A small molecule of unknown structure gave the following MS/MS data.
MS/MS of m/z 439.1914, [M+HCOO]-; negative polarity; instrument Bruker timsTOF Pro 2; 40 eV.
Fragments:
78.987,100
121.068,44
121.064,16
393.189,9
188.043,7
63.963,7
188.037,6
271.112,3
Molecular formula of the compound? C20H30N2O4S. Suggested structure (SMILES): Cc1ccc(OC2CCN(C(=O)NCC3(CS(C)(=O)=O)CC3)CC2)cc1C.
